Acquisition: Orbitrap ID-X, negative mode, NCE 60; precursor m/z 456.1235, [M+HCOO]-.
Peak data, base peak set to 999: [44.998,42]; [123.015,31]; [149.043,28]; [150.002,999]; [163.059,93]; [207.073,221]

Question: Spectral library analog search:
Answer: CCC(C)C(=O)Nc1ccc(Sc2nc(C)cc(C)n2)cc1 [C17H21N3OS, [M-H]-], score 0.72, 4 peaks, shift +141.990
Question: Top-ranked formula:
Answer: C21H21N3O4S
Question: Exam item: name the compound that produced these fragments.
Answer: N-[4-({[5-(2H-1,3-BENZODIOXOL-5-YL)-1,3,4-OXADIAZOL-2-YL]METHYL}SULFANYL)PHENYL]PENTANAMIDE
Question: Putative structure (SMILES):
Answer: c1cc2c(cc1-c1nnc(CSc3ccc(NC(=O)CCCC)cc3)o1)OCO2
